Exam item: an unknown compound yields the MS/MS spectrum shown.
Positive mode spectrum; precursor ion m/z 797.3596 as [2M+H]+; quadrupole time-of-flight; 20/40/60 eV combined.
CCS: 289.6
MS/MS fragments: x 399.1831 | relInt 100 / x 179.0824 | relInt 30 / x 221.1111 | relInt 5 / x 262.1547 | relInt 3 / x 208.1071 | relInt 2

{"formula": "C21H23FN4O3", "smiles": "CC1Cc2c(C(=O)N3CCC(Oc4ccc(C#N)cc4F)CC3)n[nH]c2C(C)O1"}
